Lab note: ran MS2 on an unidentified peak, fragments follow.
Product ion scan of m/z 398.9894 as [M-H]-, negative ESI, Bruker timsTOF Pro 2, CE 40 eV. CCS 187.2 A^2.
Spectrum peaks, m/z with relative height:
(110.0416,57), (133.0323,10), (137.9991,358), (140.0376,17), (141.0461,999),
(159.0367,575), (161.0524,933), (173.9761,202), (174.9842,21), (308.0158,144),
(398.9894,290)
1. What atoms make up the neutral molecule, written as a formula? C15H11Cl2FN4O2S
2. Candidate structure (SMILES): Cc1nc(NS(=O)(=O)c2cnn(-c3ccccc3F)c2)c(Cl)cc1Cl
